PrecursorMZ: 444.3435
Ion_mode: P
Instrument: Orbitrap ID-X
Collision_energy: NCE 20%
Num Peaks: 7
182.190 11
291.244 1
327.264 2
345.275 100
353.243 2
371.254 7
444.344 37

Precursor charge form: [M+H]+. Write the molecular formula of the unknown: C23H45N3O5. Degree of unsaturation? 3. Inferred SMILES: CC(C)(C)NC(=O)N(CCCCCCN1CC(O)C(O)C(O)C1CO)C1CCCCC1.
